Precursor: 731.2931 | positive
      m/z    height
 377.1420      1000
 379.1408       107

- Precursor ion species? [2M+Na]+
- What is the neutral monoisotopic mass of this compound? 354.1514
- What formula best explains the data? C19H22N4OS
- Identify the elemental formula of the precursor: C38H44N8NaO2S2+
- Instrument: Bruker timsTOF Pro 2
- CE: 20/40/60 eV combined
- CCS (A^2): 269.0
